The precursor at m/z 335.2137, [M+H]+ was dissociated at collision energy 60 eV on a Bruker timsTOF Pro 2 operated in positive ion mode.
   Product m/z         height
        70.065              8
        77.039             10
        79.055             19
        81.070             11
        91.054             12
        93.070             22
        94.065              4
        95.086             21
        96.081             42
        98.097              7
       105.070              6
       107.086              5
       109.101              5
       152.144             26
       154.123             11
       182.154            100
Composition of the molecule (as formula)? C19H27FN2O2
What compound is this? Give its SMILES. O=C(CCN1CCC(C2CCOCC2)CC1)Nc1ccccc1F
